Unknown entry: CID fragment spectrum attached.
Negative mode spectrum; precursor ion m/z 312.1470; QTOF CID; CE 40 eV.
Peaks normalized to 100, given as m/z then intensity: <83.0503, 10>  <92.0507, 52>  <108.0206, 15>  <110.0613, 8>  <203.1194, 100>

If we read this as [M-H]-, the neutral should be 312.1470 + 1.0073 = 313.1543 Da.
Of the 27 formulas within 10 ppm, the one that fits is C16H19N5O2 (+1.3 ppm, RDBE 10).
Proposed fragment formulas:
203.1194 C12H15N2O-, loss of C4H3N3O
110.0613 C6H8NO-, loss of C10H10N4O
108.0206 C4H2N3O-, loss of C12H16N2O
92.0507 C6H6N-, loss of C10H12N4O2
83.0503 C5H7O-, loss of C11H11N5O
Substructure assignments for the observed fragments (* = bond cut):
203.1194 *N1CCCC(C(=O)Nc2ccccc2)C1
108.0206 *C(=O)Nc1cn[nH]c1
92.0507 *Nc1ccccc1
Taken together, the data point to O=C(Nc1ccccc1)C1CCCN(C(=O)Nc2cn[nH]c2)C1 (C16H19N5O2).
